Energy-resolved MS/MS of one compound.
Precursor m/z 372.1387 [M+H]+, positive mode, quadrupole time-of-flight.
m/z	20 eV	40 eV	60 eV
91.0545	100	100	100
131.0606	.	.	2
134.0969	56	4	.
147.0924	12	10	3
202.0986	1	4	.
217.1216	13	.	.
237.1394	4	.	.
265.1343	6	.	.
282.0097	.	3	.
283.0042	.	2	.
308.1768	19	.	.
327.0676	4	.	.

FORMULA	C19H21N3O3S
SMILES	c1cccc(CS(=O)(=O)NC(C)c2nc(-c3ccc(CC)cc3)no2)c1
